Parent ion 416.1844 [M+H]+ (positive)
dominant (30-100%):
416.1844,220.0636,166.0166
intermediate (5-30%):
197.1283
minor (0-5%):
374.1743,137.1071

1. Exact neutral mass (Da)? 415.1775
2. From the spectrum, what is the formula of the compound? C21H26ClN5O2
3. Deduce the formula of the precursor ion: C21H27ClN5O2+
4. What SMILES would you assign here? CC(=O)N1CCN(CC#CCOC2CCN(c3ncc(C#N)cc3Cl)CC2)CC1
5. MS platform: Orbitrap ID-X
6. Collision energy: NCE 20
